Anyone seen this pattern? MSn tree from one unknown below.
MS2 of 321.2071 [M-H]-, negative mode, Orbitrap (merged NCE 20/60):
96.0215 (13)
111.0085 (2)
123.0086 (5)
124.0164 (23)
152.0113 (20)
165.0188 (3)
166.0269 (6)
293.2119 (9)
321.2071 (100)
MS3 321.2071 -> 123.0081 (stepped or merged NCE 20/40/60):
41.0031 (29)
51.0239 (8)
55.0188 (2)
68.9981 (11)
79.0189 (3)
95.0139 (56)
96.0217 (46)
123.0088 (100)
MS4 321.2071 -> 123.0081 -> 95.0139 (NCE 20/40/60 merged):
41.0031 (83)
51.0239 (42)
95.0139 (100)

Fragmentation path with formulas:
C19H29O4- -(C13H26O)-> C6H3O3- -(CO)-> C5H3O2-
formula: C19H30O4
np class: Polyketides / Aromatic polyketides / Benzoquinones
smiles: CCCCCCCCCCCCCC1=C(O)C(=O)C=C(O)C1=O
name: Rapanone
